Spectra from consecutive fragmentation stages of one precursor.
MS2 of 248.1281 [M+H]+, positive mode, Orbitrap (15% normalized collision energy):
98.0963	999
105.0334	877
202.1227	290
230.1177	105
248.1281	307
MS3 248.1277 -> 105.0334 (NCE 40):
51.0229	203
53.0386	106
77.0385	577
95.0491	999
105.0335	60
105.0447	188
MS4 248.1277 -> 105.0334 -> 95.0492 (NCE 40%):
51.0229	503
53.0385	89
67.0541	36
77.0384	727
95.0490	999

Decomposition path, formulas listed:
C14H18NO3+ -(C7H13NO2)-> C7H5O+
{"formula": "C14H17NO3", "smiles": "CC1(C(=O)O)CCCCN1C(=O)c1ccccc1"}
